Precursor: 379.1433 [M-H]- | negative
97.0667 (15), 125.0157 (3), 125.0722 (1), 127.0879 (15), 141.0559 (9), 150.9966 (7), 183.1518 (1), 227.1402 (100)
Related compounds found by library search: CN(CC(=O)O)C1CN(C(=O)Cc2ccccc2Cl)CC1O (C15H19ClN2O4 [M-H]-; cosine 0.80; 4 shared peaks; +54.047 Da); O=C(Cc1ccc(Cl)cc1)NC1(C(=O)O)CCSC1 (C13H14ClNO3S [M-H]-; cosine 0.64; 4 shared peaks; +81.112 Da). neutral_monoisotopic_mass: 380.1503. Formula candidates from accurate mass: C19H25ClN2O4 (+0.8 ppm), C20H21ClN6 (-2.8 ppm), C17H24N4O4S (-3.3 ppm), C11H23F3N4O7 (-3.4 ppm), C22H27Cl2F (+8.4 ppm); 109 CHNOPSFCl formulas within 10 ppm. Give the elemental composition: C19H25ClN2O4. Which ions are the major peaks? 227.1402 C11H19N2O3-, 127.0879 C6H11N2O-, 97.0667 C6H9O-. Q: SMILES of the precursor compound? CC(C)(CC(=O)O)CC(=O)N1CCN(C(=O)Cc2ccccc2Cl)CC1. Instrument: Bruker timsTOF Pro 2. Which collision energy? 40 eV. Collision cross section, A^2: 189.7.
